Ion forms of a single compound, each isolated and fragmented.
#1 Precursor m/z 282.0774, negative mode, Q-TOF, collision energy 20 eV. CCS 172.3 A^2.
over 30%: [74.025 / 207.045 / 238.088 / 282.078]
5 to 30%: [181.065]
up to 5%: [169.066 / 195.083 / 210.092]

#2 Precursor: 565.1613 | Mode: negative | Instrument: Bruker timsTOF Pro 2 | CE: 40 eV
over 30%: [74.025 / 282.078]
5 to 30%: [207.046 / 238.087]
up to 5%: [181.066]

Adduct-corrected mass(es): 283.0847 from 282.0774 as [M-H]-; 283.0843 from 565.1613 as [2M-H]-.
1. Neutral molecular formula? C16H13NO4
2. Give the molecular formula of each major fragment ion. from the [M-H]- precursor, 238.088 C15H12NO2-, 207.045 C14H7O2-, 181.065 C13H9O-, 74.025 C2H4NO2-
3. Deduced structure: O=C(O)CNC(=O)Cc1cc2c(ccc3ccccc32)o1
